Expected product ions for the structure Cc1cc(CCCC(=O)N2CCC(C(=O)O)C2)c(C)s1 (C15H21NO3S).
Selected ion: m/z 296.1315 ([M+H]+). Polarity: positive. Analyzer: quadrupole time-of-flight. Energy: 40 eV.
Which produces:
strong (>30%): 98.0610 125.0426 139.0582 153.0737 181.0687 184.0974
medium (5-30%): 111.0269 116.0713 119.0869 142.0504 148.0347 163.0580
Ion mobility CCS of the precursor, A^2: 167.0
